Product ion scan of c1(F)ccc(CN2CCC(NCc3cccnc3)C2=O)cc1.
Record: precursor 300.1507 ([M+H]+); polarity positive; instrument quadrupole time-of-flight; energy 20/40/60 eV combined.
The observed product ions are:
65.039 | 6%
80.050 | 5%
83.030 | 3%
92.050 | 99%
94.066 | 67%
107.061 | 3%
108.068 | 2%
109.045 | 39%
118.065 | 2%
135.092 | 20%
138.072 | 4%
200.087 | 2%
207.093 | 5%
300.151 | 100%
CCS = 164.7
